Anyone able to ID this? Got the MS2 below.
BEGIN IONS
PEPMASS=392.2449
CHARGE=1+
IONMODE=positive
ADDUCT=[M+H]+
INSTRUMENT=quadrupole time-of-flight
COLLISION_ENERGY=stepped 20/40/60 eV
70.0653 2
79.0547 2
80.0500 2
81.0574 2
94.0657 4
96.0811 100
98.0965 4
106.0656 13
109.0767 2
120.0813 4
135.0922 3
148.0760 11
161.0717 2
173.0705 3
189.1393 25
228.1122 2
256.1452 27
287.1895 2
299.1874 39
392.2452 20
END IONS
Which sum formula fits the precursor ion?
C23H30N5O+
What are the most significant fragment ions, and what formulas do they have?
299.1874 C17H23N4O+, 256.1452 C15H18N3O+, 189.1393 C12H17N2+, 120.0813 C8H10N+, 106.0656 C7H8N+, 98.0965 C6H12N+, 96.0811 C6H10N+, 94.0657 C6H8N+
Can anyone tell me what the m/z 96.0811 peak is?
C6H10N+
m/z 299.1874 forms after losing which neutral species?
C6H7N
What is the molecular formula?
C23H29N5O
Calculate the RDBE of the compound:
12
Write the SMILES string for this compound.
Cc1cccn2c(=O)cc(CN(C)C3CCN(CCc4ccncc4)CC3)nc12
